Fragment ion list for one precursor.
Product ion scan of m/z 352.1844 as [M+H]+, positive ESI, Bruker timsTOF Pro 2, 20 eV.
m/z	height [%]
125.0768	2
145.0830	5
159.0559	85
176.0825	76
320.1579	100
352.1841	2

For [M+H]+ the neutral molecule weighs 352.1844 - 1.0073 = 351.1771.
Mass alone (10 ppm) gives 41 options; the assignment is C18H23F2N3O2, error +3.7 ppm, RDBE 8.
Identify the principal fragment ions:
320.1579 C17H20F2N3O+, loss of methanol (CH4O)
145.0830 C8H11F2+, loss of C10H13N3O2
Q: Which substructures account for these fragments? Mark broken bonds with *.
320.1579 *C1(CNC(=O)c2nn(C)c3ccccc23)CCC(C(F)F)CC1
145.0830 *CC1(*)CCC(C(F)F)CC1
Structure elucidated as COC1(CNC(=O)c2nn(C)c3ccccc23)CCC(C(F)F)CC1; its formula is C18H23F2N3O2.
